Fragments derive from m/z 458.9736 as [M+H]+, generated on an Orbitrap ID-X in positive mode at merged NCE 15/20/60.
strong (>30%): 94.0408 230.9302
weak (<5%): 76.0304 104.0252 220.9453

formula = C20H11IO5
fragments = 230.9302 C7H4IO+, 94.0408 C6H6O+, 76.0304 C6H4+
smiles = O=C(Oc1c(-c2ccco2)oc2ccccc2c1=O)c1ccccc1I
